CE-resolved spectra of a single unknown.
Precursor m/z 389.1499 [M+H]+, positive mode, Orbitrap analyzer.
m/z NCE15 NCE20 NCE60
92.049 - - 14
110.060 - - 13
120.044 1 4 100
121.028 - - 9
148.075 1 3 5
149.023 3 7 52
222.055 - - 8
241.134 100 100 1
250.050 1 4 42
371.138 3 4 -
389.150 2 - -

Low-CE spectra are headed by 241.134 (C15H17N2O+); high-CE spectra are headed by 120.044 (C7H6NO+).
Question: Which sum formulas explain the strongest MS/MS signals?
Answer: 250.050 C15H8NO3+; 241.134 C15H17N2O+; 149.023 C8H5O3+; 120.044 C7H6NO+; 92.049 C6H6N+
Question: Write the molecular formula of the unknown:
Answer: C23H20N2O4
Question: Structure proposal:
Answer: CCN(C(=O)c1cccc(NC(=O)c2ccccc2C(=O)O)c1)c1ccccc1
Question: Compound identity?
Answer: 2-({3-[(ETHYLANILINO)CARBONYL]ANILINO}CARBONYL)-BENZOIC ACID
